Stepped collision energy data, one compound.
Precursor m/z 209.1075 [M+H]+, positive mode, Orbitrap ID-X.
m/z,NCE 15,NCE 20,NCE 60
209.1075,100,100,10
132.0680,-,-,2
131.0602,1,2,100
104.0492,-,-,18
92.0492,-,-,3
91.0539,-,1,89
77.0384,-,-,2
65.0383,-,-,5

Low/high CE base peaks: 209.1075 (C14H13N2+) / 131.0602 (C8H7N2+).
- Major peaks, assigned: 131.0602 C8H7N2+; 91.0539 C7H7+
- So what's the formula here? C14H12N2
- What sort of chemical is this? Organoheterocyclic compounds > Benzimidazoles
- Which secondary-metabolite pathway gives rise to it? Alkaloids > Anthranilic acid alkaloids
- Predicted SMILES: c1ccc(Cc2nc3ccccc3[nH]2)cc1
- Chemical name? Bendazol
